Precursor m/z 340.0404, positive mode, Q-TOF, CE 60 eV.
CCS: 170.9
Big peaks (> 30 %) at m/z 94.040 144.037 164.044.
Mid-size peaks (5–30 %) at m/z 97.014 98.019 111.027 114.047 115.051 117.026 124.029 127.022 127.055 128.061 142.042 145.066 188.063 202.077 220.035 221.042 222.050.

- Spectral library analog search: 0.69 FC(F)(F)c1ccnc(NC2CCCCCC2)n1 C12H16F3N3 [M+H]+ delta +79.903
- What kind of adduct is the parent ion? [M+H]+
- Which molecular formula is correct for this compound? C11H12F3N3O2S2
- What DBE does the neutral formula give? 6
- Annotated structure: Cc1cc(S(=O)(=O)Nc2cn(C)nc2C(F)(F)F)c(C)s1
